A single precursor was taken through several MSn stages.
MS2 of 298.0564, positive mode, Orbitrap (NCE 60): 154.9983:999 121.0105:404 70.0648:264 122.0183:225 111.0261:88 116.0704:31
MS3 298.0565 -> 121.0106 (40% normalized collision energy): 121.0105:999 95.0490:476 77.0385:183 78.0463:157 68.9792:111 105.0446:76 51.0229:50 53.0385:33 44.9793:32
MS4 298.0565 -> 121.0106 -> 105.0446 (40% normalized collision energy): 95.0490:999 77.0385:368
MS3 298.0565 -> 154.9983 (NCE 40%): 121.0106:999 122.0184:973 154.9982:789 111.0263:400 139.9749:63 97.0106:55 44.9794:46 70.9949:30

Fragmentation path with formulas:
C13H16NO3S2+ -(C6H11NO3S)-> C7H5S+
C13H16NO3S2+ -(C6H9NO3)-> C7H7S2+
- Identify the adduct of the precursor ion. [M+H]+
- Molecular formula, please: C13H15NO3S2
- Molecular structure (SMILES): O=C(O)C1CCCN1C(=O)C1SCCc2sccc21
